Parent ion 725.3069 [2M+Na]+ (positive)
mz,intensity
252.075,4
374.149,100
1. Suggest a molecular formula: C20H21N3O3
2. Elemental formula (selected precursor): C40H42N6NaO6+
3. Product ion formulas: 252.075 C12H11N3NaO2+
4. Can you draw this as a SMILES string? Cc1ccn2c(=O)c(C(=O)NCCOc3c(C)cccc3C)cnc2c1
5. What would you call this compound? N-[2-(2,6-dimethylphenoxy)ethyl]-8-methyl-4-oxo-4H-pyrido[1,2-a]pyrimidine-3-carboxamide
6. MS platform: Bruker timsTOF Pro 2
7. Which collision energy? stepped 20/40/60 eV
8. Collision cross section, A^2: 269.6
